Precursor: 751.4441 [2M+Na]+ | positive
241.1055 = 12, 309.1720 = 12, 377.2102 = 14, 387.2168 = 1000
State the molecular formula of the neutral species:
C22H28N4O
Identify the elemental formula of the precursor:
C44H56N8NaO2+
Sum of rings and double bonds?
11
What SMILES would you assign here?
Cc1ccccc1C1(C(=O)NCC2CCCN2c2cccnn2)CCCC1
Instrument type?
Bruker timsTOF Pro 2
Energy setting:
60 eV
Collision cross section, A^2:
269.6
